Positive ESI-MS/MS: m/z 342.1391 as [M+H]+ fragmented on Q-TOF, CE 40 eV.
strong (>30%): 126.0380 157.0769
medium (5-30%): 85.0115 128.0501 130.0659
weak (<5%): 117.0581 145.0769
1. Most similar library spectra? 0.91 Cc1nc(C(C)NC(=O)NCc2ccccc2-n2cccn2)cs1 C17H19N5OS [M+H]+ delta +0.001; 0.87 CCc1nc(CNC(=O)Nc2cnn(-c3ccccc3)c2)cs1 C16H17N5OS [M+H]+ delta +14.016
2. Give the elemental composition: C17H19N5OS
3. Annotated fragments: 157.0769 C10H9N2+, 145.0769 C9H9N2+, 128.0501 C9H6N+, 126.0380 C6H8NS+
4. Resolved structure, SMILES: Cc1nc(C(C)NC(=O)NCc2cnn(-c3ccccc3)c2)cs1
